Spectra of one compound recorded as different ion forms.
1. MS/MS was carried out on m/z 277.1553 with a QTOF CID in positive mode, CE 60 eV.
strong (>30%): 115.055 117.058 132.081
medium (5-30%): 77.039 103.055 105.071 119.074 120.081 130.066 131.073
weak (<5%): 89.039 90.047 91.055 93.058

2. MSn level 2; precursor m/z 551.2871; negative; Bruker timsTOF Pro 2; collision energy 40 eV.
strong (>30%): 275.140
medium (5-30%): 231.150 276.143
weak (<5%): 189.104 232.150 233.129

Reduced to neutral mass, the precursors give 276.1480 from 277.1553 as [M+H]+, 276.1472 from 551.2871 as [2M-H]-.
Formula: C15H20N2O3
Fragments: from the [2M-H]- precursor, 275.140 C15H19N2O3-; 231.150 C14H19N2O-
Smiles: CCC(C(=O)O)N1CCc2c(cccc2NC(C)=O)C1
